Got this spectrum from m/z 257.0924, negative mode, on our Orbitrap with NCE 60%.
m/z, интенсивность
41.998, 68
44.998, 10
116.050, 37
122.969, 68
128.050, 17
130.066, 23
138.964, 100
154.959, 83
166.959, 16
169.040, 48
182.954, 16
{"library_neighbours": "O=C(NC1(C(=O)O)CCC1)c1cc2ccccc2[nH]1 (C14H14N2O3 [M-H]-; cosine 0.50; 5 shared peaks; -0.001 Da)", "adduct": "[M-H]-", "candidate_formulas": "C12H16F2N2S (-2.1 ppm), C14H14N2O3 (-3.0 ppm), C7H11FN8O2 (+3.0 ppm); 11 CHNOPSFCl formulas within 5 ppm", "formula": "C14H14N2O3"}
